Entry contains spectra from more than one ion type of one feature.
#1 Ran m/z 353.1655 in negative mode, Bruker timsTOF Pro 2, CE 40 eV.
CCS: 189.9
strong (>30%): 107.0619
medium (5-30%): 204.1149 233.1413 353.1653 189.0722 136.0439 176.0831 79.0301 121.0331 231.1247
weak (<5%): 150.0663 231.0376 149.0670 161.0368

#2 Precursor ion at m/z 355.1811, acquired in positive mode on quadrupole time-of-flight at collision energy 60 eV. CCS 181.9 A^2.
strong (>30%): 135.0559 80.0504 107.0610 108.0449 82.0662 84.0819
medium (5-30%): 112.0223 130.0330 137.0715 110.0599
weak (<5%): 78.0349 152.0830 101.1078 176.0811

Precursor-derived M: 354.1728 from 353.1655 as [M-H]-, 354.1738 from 355.1811 as [M+H]+.
Q: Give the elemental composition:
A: C16H26N4O3S
Q: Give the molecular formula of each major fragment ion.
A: from the [M-H]- precursor, 233.1413 C12H17N4O-; 204.1149 C11H14N3O-; 176.0831 C9H10N3O-; 136.0439 C4H10NO2S-; 107.0619 C6H7N2-
Q: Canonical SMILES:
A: CCc1ncncc1C(=O)NC1CCN(S(=O)(=O)C(C)(C)C)CC1
Q: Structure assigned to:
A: 4-ethyl-N-[1-(2-methylpropane-2-sulfonyl)piperidin-4-yl]pyrimidine-5-carboxamide
